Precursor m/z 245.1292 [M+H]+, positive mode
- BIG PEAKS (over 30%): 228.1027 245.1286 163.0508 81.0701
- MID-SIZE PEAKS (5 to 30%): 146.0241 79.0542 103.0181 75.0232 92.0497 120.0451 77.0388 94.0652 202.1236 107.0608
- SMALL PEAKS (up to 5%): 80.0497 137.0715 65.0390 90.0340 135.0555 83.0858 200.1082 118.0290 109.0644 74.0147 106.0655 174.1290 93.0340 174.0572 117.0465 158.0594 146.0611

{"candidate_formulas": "C11H17FN2O3 (-1.6 ppm), C14H16N2O2 (+3.1 ppm), C13H21ClO2 (-4.4 ppm), C9H17ClN6 (+6.6 ppm), C9H16F4N2O (+8.4 ppm); 12 CHNOPSFCl formulas within 10 ppm", "formula": "C14H16N2O2", "fragments": "228.1027 C14H14NO2+, 163.0508 C8H7N2O2+, 146.0241 C8H4NO2+, 81.0701 C6H9+, 79.0542 C6H7+", "diagnostic_ions": "77.0388 = phenyl", "groups": "amide; benzene ring", "smiles": "NC(=O)c1cccc(NC(=O)C2CC=CCC2)c1", "instrument": "Bruker timsTOF Pro 2", "collision_energy": "20/40/60 eV combined", "ccs": "160.9"}
